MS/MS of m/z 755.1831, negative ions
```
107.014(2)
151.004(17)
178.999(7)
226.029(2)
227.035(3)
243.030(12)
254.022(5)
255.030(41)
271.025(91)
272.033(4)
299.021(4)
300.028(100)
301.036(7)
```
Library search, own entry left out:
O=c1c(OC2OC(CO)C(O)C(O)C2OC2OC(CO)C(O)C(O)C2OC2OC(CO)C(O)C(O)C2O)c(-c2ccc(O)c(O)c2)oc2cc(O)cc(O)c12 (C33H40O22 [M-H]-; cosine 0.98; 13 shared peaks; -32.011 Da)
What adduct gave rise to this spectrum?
[M-H]-
What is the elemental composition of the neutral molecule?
C36H36O18
NP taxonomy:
Shikimates and Phenylpropanoids / Flavonoids
Substructures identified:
ester, phenol, alcohol, glycoside, benzene ring
Annotation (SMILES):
O1C(COC(=O)C=Cc2ccc(O)cc2)C(O)C(O)C(O)C1OC1C(Oc2c(-c3ccc(O)c(O)c3)oc3cc(O)cc(O)c3c2=O)OC(C)C(O)C1O
Molecule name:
Quercetin 3-O-[2''-O-(6'''-O-p-coumaroyl)-b-D-glucopyranosyl]-a-L-rhamnopyranoside
MS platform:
Orbitrap ID-X
Which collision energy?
60% (normalized)
